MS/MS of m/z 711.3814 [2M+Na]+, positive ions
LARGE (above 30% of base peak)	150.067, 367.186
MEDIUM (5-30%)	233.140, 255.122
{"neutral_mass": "344.1961", "formula": "C17H24N6O2", "fragments": "367.186 C17H24N6NaO2+; 255.122 C12H16N4NaO+; 233.140 C12H17N4O+; 150.067 C7H8N3O+", "rdbe": "9", "smiles": "CC(C)c1nc(C2(NC(=O)c3cnc(N(C)C)cn3)CCCC2)no1", "instrument": "Bruker timsTOF Pro 2", "collision_energy": "60 eV", "ccs": "278.7"}
